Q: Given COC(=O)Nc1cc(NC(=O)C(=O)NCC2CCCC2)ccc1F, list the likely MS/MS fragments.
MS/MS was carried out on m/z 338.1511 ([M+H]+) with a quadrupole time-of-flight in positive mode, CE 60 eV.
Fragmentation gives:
77.0396 = 3
83.0292 = 15
83.0862 = 14 "C6H11+"
90.0344 = 4
96.0248 = 3
97.0332 = 3
98.0403 = 100
105.0451 = 24 "C6H5N2+"
106.0293 = 5 "C6H4NO+"
108.0246 = 20 "C6H3FN+"
110.0406 = 48 "C6H5FN+"
111.0483 = 55 "C6H6FN+"
123.0359 = 24 "C6H4FN2+"
124.0200 = 13 "C6H3FNO+"
125.0513 = 39 "C6H6FN2+"
126.0588 = 16 "C6H7FN2+"
133.0397 = 10 "C7H5N2O+"
151.0308 = 30 "C7H4FN2O+"
153.0228 = 34 "C7H4FNO2+"
153.0463 = 84 "C7H6FN2O+"
CCS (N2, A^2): 174.0
